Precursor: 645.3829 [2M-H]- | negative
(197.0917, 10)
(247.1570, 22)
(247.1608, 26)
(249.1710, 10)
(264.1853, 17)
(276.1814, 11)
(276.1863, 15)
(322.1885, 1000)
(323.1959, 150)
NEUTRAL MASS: 323.1957
FORMULA: C15H25N5O3
RDBE: 6
SMILES: CCCn1[nH]ccc1=NC(=O)CN1CCC(C)(NCC(=O)O)C1
NAME: 2-[(3-methyl-1-{[(2-propyl-2,3-dihydro-1H-pyrazol-3-ylidene)carbamoyl]methyl}pyrrolidin-3-yl)amino]acetic acid
INSTRUMENT: Bruker timsTOF Pro 2
COLLISION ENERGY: 20/40/60 eV combined
CCS: 243.7
